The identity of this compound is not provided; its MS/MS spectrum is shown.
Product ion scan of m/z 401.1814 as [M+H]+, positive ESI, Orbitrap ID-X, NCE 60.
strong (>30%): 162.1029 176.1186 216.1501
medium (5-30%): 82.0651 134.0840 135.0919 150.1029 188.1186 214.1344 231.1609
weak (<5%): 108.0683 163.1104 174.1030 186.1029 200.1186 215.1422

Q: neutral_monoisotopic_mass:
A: 400.1733
Q: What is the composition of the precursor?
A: C21H26FN4OS+
Q: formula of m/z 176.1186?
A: C10H14N3+
Q: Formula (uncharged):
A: C21H25FN4OS
Q: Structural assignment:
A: O=C(CSc1ccc(F)cc1)NC1CCN(c2cc3c(nn2)CCCC3)CC1
